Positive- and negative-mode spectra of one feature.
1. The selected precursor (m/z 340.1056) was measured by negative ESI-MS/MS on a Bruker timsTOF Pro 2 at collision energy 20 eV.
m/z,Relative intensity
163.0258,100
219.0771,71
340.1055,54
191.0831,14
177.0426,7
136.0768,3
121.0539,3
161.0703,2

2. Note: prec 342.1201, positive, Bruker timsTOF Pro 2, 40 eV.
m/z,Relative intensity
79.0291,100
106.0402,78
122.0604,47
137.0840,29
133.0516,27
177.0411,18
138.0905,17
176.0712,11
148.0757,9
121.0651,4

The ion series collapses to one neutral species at 341.1129 from 340.1056 as [M-H]-; 341.1128 from 342.1201 as [M+H]+.
What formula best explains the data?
C16H15N5O4
Q: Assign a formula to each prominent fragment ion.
from the [M-H]- precursor, 177.0426 C7H5N4O2-, 163.0258 C6H3N4O2-, 136.0768 C8H10NO-
Structural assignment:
COc1ccc(C)cc1NC(=O)Cn1c(-c2cnccn2)noc1=O
